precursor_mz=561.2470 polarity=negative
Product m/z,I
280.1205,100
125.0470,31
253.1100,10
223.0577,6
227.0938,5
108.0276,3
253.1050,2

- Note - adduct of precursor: [2M-H]-
- Neutral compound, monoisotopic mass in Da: 281.1277
- Chemical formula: C15H15N5O
- Exercise: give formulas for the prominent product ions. 280.1205 C15H14N5O-; 253.1100 C14H13N4O-; 125.0470 C4H5N4O-
- What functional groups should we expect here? amide, nitrile, benzene ring, pyrrolidine
- SMILES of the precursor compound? N#CC1CN(C(=O)Cc2nc[nH]n2)CC1c1ccccc1
- What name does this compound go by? (3S,4R)-4-phenyl-1-[2-(1H-1,2,4-triazol-3-yl)acetyl]pyrrolidine-3-carbonitrile
- Instrument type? Bruker timsTOF Pro 2
- Which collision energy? 20/40/60 eV combined
- Collision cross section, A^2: 283.5
